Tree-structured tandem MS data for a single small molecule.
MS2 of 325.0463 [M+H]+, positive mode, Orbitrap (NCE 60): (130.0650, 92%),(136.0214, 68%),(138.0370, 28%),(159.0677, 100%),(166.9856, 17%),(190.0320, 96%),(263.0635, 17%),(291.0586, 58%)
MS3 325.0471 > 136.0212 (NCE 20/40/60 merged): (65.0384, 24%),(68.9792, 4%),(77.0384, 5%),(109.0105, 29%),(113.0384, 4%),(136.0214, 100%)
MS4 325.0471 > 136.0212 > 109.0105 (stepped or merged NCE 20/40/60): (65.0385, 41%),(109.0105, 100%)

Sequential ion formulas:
C17H13N2OS2+ -(C10H7NOS)-> C7H6NS+ -(CHN)-> C6H5S+
1. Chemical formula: C17H12N2OS2
2. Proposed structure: c1ccc2c(CSc3nc4ccccc4s3)cc(=O)[nH]c2c1
